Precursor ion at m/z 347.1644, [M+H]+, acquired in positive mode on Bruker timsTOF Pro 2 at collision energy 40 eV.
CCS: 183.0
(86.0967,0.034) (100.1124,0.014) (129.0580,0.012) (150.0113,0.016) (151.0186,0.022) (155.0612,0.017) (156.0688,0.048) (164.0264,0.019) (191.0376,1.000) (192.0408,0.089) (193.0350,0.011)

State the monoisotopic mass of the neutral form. 346.1560. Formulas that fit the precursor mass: C14H24FN4O3P (+0.3 ppm), C21H24F2S (+1.3 ppm), C18H23ClN4O (+3.1 ppm), C13H23ClF4N4 (+6.9 ppm), C19H26N2S2 (+9.8 ppm); 66 CHNOPSFCl formulas within 10 ppm. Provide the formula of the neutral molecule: C18H23ClN4O. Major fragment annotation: 191.0376 C10H8ClN2+; 156.0688 C10H8N2+; 86.0967 C5H12N+. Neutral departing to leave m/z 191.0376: C8H16N2O. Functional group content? lactam; tertiary amine; benzene ring; pyrazole; aryl chloride. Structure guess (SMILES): CCCN1CCCN(Cc2ccn(-c3ccc(Cl)cc3)n2)CC1=O.
